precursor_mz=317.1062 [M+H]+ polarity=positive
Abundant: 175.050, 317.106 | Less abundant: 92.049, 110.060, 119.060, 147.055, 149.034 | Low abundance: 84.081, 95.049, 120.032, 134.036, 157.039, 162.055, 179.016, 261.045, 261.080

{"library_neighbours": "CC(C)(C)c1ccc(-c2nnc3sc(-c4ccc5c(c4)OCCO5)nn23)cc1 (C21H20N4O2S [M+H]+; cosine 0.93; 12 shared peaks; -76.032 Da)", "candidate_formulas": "C13H18FN2O4P (+0.3 ppm), C10H17ClN8S (+1.2 ppm), C15H16N4O2S (-1.5 ppm), C16H17N2O3P (+3.9 ppm); 26 CHNOPSFCl formulas within 5 ppm", "formula": "C15H16N4O2S", "precursor_ion": "C15H17N4O2S+", "groups": "benzene ring", "smiles": "CCCCc1nnc2sc(-c3ccc4c(c3)OCCO4)nn12", "instrument": "Orbitrap ID-X", "collision_energy": "NCE 20/45/60 merged"}
